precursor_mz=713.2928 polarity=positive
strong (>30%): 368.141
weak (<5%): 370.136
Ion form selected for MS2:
[2M+Na]+
State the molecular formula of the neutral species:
C18H23N3O2S
MS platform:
Bruker timsTOF Pro 2
Energy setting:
20/40/60 eV combined
CCS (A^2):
258.1
